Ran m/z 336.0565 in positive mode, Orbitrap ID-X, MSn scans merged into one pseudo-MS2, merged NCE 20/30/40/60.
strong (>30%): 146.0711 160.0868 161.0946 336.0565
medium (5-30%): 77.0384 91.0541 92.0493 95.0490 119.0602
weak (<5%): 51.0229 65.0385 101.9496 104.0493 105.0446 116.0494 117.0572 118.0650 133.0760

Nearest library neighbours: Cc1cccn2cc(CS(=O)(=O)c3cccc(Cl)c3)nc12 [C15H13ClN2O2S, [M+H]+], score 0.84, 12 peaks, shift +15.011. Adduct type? [M+H]+. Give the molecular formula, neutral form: C15H14ClN3O2S. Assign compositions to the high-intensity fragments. 161.0946 C9H11N3+; 160.0868 C9H10N3+; 146.0711 C8H8N3+. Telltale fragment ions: 77.0384 = phenyl. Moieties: sulfonamide, benzene ring, imidazole, aryl chloride. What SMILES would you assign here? c1cc(S(=O)(=O)Nc2nc3cc(C)c(C)cc3[nH]2)ccc1Cl.
